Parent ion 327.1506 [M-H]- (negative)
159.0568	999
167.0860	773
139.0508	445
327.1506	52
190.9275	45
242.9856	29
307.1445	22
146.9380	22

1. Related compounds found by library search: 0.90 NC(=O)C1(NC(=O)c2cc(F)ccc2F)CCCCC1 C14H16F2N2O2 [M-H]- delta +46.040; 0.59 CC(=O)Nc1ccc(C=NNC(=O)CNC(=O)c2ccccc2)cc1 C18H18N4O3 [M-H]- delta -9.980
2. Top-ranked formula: C19H21FN2O2
3. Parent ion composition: C19H20FN2O2-
4. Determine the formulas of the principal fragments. 167.0860 C13H11-, 139.0508 C6H7N2O2-
5. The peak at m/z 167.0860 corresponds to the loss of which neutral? C6H9FN2O2
6. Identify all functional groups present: amide; benzene ring
7. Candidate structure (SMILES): CC(NC(=O)C(c1ccccc1)c1ccccc1)C(=O)NCCF
8. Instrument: Orbitrap ID-X
9. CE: NCE 15
